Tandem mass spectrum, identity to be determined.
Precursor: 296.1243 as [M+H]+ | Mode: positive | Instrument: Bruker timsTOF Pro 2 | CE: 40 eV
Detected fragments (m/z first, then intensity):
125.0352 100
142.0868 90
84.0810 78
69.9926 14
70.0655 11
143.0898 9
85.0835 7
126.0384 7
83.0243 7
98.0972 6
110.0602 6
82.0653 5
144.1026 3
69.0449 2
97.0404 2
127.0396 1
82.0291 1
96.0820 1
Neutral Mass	295.1168
Precursor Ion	C13H18N3O5+
Fragments	142.0868 C7H12NO2+; 125.0352 C5H5N2O2+; 84.0810 C5H10N+
Diagnostic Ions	84.0810 = tetrahydropyridinium (piperidine type)
Formula	C13H17N3O5
Rdbe	7
Groups	ester, amide, methoxy, piperidine
Smiles	C(=O)(Nc1cc(C)on1)C(=O)N1CCCCC1C(=O)OC
